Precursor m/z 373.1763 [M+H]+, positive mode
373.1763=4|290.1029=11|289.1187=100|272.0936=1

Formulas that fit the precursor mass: C20H30ClFOS (+0.1 ppm), C26H22F2 (+0.2 ppm), C19H30FO2PS (+0.6 ppm), C12H26ClFN6O4 (+0.6 ppm), C20H24N2O5 (+1.3 ppm); 39 CHNOPSFCl formulas within 5 ppm
What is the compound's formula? C20H24N2O5
Class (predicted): Organoheterocyclic compounds > Pyridines and derivatives > Pyridinecarboxylic acids and derivatives
Putative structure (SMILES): CC(C)CC(=O)NCCn1cc(C(=O)O)c(=O)cc1C(O)c1ccccc1
MS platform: Orbitrap ID-X
CE: 20% (normalized)
